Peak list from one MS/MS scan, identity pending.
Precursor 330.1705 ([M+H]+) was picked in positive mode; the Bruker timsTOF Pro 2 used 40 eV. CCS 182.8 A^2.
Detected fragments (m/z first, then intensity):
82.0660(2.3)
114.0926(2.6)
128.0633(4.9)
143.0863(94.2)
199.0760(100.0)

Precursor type [M+H]+; M(neutral) = 330.1705 - 1.0073 = 329.1632 Da.
Formula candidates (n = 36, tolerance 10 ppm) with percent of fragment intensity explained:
C19H23NO4 +1.6 ppm, 100%
C13H24N5O3P +4.7 ppm, 100%
C17H20FN5O -6.0 ppm, 100%
C15H19N7O2 +9.7 ppm, 100%
C19H23NO4 and C15H19N7O2 explain the fragments about equally well. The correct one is C19H23NO4 (+1.6 ppm, RDBE 9).
Fragment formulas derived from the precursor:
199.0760 C13H11O2+, loss of C6H13NO2
143.0863 C11H11+, loss of C8H13NO4
128.0633 C10H8+, loss of C9H16NO4
Fragment-to-structure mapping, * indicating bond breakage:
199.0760 *C(=O)c1ccc(-c2ccc(CC)cc2)o1
In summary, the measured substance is CCc1ccc(-c2ccc(C(=O)N3CC(OC)CC3CO)o2)cc1, of composition C19H23NO4.
Remember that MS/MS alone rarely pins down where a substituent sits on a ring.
